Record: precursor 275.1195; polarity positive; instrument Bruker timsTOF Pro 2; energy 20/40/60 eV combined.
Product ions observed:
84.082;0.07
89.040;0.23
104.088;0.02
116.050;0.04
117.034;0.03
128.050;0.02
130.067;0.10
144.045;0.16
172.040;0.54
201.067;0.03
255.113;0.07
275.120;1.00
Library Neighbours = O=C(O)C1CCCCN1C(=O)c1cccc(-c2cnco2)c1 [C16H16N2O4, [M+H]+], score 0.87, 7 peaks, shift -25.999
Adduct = [M+H]+
Neutral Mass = 274.1118
Candidate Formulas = C6H17F2N6O2P (+1.3 ppm), C15H15FN2O2 (+1.7 ppm), C12H16F2N2O3 (-2.5 ppm), C18H14N2O (+5.9 ppm); 25 CHNOPSFCl formulas within 10 ppm
Formula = C15H15FN2O2
Smiles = O=C(c1c[nH]c(=O)c2ccccc12)N1CCCC(F)C1
Name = 4-(3-fluoropiperidine-1-carbonyl)-1,2-dihydroisoquinolin-1-one
